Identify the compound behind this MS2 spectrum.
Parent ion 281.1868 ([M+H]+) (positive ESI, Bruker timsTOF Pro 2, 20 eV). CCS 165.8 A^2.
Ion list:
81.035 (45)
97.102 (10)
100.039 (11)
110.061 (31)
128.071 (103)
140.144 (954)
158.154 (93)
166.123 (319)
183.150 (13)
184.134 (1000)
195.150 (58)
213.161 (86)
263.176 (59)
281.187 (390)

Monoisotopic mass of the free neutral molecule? 280.1787. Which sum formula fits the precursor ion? C15H25N2O3+. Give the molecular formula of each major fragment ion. 263.176 C15H23N2O2+, 213.161 C11H21N2O2+, 195.150 C11H19N2O+, 184.134 C10H18NO2+, 166.123 C10H16NO+, 158.154 C9H20NO+, 140.144 C9H18N+, 128.071 C6H10NO2+. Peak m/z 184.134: C10H18NO2+. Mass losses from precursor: H2O (water) to 263.176. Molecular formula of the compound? C15H24N2O3. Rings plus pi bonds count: 5. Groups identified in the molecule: alcohol; urea; piperidine; furan. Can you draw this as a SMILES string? CC(C)(C)C1CCN(C(=O)NCc2ccco2)CC1O. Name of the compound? 4-tert-butyl-N-[(furan-2-yl)methyl]-3-hydroxypiperidine-1-carboxamide.
